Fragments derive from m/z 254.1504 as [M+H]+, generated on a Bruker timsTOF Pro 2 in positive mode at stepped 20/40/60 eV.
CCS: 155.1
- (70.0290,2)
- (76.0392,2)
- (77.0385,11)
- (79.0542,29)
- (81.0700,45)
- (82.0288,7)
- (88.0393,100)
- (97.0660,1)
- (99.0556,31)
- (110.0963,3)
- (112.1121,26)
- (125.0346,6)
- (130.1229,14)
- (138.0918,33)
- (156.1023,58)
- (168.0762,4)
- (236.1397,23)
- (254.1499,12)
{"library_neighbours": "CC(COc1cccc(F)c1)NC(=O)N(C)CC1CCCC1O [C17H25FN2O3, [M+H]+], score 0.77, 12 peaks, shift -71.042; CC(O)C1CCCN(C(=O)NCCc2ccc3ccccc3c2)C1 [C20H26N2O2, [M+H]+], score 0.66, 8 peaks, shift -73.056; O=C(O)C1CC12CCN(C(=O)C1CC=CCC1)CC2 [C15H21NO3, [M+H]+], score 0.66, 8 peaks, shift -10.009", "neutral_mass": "253.1426", "candidate_formulas": "C12H19N3O3 (+1.9 ppm), C7H20ClN7O (+5.3 ppm), C10H16FN7 (-7.9 ppm); 9 CHNOPSFCl formulas within 10 ppm", "formula": "C12H19N3O3", "precursor_ion": "C12H20N3O3+", "fragments": "236.1397 C12H18N3O2+; 156.1023 C8H14NO2+; 138.0918 C8H12NO+; 130.1229 C7H16NO+; 112.1121 C7H14N+; 99.0556 C4H7N2O+; 81.0700 C6H9+; 79.0542 C6H7+", "groups": "alcohol; urea", "smiles": "CN(CC1CCCC1O)C(=O)NCc1ccon1"}
